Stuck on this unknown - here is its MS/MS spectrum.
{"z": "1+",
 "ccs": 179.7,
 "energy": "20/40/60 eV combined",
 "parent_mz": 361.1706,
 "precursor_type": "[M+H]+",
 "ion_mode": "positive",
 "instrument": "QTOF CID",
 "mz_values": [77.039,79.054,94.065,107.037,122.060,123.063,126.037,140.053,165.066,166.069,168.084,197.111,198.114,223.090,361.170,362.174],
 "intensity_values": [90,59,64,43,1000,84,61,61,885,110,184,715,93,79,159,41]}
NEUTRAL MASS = 360.1620
PRECURSOR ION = C18H25N4O2S+
FORMULA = C18H24N4O2S
SMILES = CCc1csc(C2CCCN(C(=O)NCc3cccc(OC)n3)C2)n1
